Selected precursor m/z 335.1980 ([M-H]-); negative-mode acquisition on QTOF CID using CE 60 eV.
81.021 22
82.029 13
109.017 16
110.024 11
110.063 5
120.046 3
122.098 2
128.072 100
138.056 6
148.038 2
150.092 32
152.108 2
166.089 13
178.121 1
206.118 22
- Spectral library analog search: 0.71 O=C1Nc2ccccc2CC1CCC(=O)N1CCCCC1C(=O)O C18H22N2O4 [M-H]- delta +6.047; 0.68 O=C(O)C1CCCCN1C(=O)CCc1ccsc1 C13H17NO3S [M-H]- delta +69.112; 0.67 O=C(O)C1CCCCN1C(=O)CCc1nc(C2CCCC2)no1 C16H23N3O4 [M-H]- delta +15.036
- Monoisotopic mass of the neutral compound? 336.2049
- Write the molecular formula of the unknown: C18H28N2O4
- Main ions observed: 206.118 C12H16NO2-; 166.089 C9H12NO2-; 150.092 C9H12NO-; 128.072 C6H10NO2-; 109.017 C5H3NO2-
- How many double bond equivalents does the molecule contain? 6
- Translate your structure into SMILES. C1(C(=O)N2CCCCC2C(=O)O)CC(=O)N(C2CCCCCC2)C1
